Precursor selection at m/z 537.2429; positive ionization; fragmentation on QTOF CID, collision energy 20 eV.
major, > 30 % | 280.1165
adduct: [2M+Na]+
formula: C12H19NO5
rdbe: 4
